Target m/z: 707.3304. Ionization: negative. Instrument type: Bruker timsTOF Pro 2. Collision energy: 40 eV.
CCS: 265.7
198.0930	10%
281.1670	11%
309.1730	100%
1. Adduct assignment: [2M-H]-
2. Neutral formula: C19H22N4O3
3. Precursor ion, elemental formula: C38H43N8O6-
4. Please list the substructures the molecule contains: carboxylic acid, amide, benzene ring, piperidine
5. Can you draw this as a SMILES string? C1CCN(C(=O)C2CC2c2cccc(C)c2)CC1n1cc(C(=O)O)nn1
6. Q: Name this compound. rac-1-{1-[(1R,2R)-2-(3-methylphenyl)cyclopropanecarbonyl]piperidin-3-yl}-1H-1,2,3-triazole-4-carboxylic acid
